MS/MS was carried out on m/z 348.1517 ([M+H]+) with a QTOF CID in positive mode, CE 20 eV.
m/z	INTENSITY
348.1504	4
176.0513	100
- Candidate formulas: C13H25N5O2S2 (-1.6 ppm), C21H18FN3O (+3.0 ppm), C13H22FN5O3S (+4.9 ppm), C24H17N3 (+6.3 ppm), C16H27ClNO3P (+7.8 ppm); 61 CHNOPSFCl formulas within 10 ppm
- Neutral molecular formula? C21H18FN3O
- Give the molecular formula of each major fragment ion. 176.0513 C10H7FNO+
- The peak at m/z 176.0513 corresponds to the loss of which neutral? C11H12N2
- Sum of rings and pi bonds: 14
- Molecular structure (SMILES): Cn1cc(C(=O)N(Cc2ccc(C#N)cc2)C2CC2)c2cc(F)ccc21
- What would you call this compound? N-[(4-cyanophenyl)methyl]-N-cyclopropyl-5-fluoro-1-methyl-1H-indole-3-carboxamide
